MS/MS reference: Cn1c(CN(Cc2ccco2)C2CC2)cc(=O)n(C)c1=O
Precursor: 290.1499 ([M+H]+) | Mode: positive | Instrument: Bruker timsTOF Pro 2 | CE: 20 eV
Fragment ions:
strong (>30%): 81.0338 290.1505
medium (5-30%): 108.0448 136.0761 150.0919 222.1242 272.1391
Collision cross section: 162.1
